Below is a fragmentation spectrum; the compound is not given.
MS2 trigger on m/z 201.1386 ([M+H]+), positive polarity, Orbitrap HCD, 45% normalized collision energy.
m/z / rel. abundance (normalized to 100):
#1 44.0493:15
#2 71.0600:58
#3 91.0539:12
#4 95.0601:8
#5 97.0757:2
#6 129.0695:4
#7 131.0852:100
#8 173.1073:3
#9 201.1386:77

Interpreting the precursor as [M+H]+ gives M = 201.1386 - 1.0073, i.e. 200.1313 Da.
The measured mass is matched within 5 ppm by C13H16N2 alone (-0.1 ppm, RDBE 7).
Assigned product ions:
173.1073 C11H13N2+, loss of ethylene (C2H4)
131.0852 C10H11+, loss of C3H6N2
129.0695 C10H9+, loss of C3H8N2
95.0601 C5H7N2+, loss of C8H10
91.0539 C7H7+, loss of C6H10N2; benzyl/tropylium
71.0600 C3H7N2+, loss of C10H10
44.0493 C2H6N+, loss of C11H11N
For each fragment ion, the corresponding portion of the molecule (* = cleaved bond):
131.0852 *C1CCCc2ccccc21
129.0695 *C1CCCc2ccccc21
95.0601 *CC(*)C1=NCCN1
91.0539 *Cc1ccccc1*
What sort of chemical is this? Tetralins
The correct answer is Lopac-T-4264, C13H16N2, SMILES c1ccc2c(c1)CCCC2C1=NCCN1.
